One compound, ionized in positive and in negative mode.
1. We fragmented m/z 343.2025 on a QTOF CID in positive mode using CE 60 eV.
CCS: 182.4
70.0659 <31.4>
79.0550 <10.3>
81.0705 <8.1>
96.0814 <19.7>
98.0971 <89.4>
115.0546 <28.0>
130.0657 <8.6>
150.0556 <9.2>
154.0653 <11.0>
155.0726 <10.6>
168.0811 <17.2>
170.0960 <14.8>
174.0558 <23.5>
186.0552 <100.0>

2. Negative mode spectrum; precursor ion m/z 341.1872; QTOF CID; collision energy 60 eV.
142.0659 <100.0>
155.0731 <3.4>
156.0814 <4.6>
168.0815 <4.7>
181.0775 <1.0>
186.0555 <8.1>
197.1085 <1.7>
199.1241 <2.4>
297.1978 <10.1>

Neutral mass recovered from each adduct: 342.1952 from 343.2025 as [M+H]+; 342.1945 from 341.1872 as [M-H]-.
- Elemental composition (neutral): C20H26N2O3
- Identify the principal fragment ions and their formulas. from the [M+H]+ precursor, 186.0552 C11H8NO2+, 174.0558 C10H8NO2+, 98.0971 C6H12N+, 96.0814 C6H10N+, 70.0659 C4H8N+
- Write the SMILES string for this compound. O=C(O)c1ccc2[nH]cc(C3CCN(CC4CCCOC4)CC3)c2c1
